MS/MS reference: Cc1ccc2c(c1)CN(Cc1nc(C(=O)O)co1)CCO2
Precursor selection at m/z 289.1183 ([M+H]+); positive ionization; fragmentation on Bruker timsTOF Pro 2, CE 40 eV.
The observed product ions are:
91.055:0.05 = C7H7+
93.071:0.03 = C7H9+
96.008:0.03 = C4H2NO2+
105.071:0.11 = C8H9+
119.086:0.38 = C9H11+
121.065:0.22 = C8H9O+
121.102:0.05 = C9H13+
146.097:0.03 = C10H12N+
147.081:0.39 = C10H11O+
149.097:0.16 = C10H13O+
161.084:0.03 = C10H11NO+
176.108:1.00 = C11H14NO+
